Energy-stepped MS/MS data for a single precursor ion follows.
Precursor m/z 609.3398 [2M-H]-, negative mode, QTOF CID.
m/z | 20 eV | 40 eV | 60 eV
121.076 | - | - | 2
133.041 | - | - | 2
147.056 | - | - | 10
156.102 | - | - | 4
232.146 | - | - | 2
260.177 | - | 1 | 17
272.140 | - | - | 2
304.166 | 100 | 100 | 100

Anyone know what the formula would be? C16H23N3O3
Enter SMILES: Cn1cncc1C1CC1C(=O)N1CCCC(CCC(=O)O)C1
